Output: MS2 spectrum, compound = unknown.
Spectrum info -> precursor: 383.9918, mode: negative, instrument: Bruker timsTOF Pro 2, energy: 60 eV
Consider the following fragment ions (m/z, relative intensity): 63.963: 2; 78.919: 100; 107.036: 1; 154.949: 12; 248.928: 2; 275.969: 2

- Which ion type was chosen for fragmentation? [M-H]-
- What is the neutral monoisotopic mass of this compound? 384.9983
- Formula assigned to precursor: C15H15BrNO4S-
- Which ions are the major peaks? 154.949 C6H4Br-, 78.919 Br-
- Label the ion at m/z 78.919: Br-
- Lost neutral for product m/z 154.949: C9H11NO4S
- Characteristic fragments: 78.919 = bromide
- Based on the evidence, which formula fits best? C15H16BrNO4S
- Hydrogen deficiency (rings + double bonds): 8
- What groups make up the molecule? methoxy, aniline nitrogen, sulfonamide, benzene ring, aryl bromide
- Any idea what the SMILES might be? CCOc1ccccc1NS(=O)(=O)c1ccc(Br)c(OC)c1
